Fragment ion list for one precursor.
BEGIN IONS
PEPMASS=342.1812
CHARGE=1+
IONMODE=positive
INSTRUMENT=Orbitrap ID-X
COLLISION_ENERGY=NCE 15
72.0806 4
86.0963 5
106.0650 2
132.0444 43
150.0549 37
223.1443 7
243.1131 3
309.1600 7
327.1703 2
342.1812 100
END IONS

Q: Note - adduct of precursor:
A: [M+H]+
Q: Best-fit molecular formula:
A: C19H23N3O3
Q: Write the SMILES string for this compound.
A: CCCCN(Cc1ccc(C(=O)NO)cc1)C(=O)Nc1ccccc1
Q: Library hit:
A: Nexturastat A
